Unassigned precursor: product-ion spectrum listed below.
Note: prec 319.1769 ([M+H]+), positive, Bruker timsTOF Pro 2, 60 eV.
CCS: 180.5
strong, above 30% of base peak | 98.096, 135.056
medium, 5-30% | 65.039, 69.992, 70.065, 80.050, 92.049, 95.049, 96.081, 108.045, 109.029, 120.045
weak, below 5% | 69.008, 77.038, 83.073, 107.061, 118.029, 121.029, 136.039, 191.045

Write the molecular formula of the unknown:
C16H22N4O3
Please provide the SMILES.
Cc1occc1-c1cc(NC(=O)N(C)C2CCN(C)CC2)no1
